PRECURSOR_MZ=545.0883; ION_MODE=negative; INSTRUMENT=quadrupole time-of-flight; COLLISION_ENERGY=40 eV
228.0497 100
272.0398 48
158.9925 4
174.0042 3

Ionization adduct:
[2M-H]-
Give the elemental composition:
C11H12FNO4S
Q: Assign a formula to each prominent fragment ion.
272.0398 C11H11FNO4S-; 228.0497 C10H11FNO2S-; 158.9925 C6H4FO2S-
Top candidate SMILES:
O=C(O)C1CCN(S(=O)(=O)c2cccc(F)c2)C1
Identity:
1-(3-fluorobenzenesulfonyl)pyrrolidine-3-carboxylic acid
